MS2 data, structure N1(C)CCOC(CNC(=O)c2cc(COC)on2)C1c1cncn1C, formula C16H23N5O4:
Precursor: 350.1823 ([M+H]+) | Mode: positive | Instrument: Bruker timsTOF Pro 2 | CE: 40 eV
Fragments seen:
```text
112.0761:100
83.0609:21
180.0771:20
125.0714:17
293.1251:17
96.0686:9
109.0763:7
137.0715:5
95.0611:3
138.0789:3
182.1293:3
86.0609:2
123.0560:2
```
